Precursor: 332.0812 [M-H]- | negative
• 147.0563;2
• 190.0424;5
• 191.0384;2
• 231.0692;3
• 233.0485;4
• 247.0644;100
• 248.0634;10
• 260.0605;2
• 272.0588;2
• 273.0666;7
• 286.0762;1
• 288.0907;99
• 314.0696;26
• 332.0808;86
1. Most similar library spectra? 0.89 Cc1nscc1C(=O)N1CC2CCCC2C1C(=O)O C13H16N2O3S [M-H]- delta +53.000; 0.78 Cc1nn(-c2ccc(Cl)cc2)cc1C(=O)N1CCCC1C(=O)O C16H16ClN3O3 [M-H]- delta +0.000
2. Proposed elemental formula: C16H16ClN3O3
3. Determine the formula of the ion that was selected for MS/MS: C16H15ClN3O3-
4. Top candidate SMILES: Cc1nn(-c2ccc(Cl)cc2)cc1C(=O)N(CC(=O)O)C1CC1
5. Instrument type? Bruker timsTOF Pro 2
6. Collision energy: 20 eV
7. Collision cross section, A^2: 180.9
